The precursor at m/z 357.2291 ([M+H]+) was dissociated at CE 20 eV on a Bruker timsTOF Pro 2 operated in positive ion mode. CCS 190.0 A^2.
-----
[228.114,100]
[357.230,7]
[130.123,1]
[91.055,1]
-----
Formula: C20H28N4O2
Identify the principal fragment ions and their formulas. 228.114 C13H14N3O+
Propose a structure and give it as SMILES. CC(C)(O)CN(C(=O)NCCc1nccn1Cc1ccccc1)C1CC1
